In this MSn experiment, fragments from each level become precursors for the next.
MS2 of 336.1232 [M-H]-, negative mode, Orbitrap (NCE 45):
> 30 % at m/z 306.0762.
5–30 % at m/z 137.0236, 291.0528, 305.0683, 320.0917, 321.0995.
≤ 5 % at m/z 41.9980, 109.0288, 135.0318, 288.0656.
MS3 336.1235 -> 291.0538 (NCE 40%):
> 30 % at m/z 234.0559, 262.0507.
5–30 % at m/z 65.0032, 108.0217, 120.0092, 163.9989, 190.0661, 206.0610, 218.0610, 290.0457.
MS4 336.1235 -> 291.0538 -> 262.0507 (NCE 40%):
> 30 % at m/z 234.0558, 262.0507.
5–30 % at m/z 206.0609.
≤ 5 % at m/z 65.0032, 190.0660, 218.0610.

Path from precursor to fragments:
C20H18NO4- -(C3H9)-> C17H9NO4- -(CHO)-> C16H8NO3-
- Which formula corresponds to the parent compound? C20H19NO4
- Connectivity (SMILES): c1cc(NC(=O)c2cc(OC)c(OC)c(OC)c2)cc2ccccc12
